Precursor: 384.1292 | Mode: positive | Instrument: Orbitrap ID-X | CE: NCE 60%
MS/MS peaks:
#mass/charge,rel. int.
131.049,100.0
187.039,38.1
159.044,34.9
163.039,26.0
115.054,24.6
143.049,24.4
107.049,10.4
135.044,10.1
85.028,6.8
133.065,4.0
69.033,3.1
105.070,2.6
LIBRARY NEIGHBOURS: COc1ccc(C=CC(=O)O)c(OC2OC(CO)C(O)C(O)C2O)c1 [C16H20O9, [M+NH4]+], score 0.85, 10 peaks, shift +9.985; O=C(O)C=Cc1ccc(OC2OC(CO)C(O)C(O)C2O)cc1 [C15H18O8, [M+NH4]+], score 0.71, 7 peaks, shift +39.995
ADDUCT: [M+NH4]+
FORMULA: C17H18O9
FRAGMENTS: 187.039 C11H7O3+; 159.044 C10H7O2+; 131.049 C9H7O+
CLASS: Carbohydrates and carbohydrate conjugates
SMILES: c12ccoc1ccc(C=CC(=O)O)c2OC1OC(CO)C(O)C(O)C1O
